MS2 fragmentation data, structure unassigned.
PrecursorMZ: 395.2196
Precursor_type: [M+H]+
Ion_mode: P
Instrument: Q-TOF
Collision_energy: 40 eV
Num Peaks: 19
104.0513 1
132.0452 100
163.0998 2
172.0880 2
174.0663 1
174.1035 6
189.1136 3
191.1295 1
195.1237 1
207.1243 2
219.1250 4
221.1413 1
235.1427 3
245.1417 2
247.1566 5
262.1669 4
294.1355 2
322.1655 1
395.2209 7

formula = C21H26N6O2
smiles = Cc1nc(C(=O)N(C)C)nc(N2CCC(NCc3cc4cnccc4o3)C2)c1C
